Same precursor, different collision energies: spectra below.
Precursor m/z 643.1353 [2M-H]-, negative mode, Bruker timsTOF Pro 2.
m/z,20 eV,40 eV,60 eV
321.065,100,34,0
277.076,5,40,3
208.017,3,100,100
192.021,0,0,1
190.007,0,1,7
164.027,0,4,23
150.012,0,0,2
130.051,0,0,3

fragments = 321.065 C15H14ClN2O4-; 277.076 C14H14ClN2O2-; 164.027 C9H7ClN-
formula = C15H15ClN2O4
smiles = O=C(O)C1COCCN1C(=O)Cn1ccc2ccc(Cl)cc21
